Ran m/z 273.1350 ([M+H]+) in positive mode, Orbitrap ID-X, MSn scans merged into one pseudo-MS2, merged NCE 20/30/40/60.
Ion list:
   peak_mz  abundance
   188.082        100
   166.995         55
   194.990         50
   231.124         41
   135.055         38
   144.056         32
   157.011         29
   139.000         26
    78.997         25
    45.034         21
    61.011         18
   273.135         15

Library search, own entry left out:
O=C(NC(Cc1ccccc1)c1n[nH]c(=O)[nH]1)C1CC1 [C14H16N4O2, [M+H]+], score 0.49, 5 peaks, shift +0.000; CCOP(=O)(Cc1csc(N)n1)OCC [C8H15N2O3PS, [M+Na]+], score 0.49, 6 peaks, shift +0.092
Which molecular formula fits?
C14H16N4O2
Precursor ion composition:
C14H17N4O2+
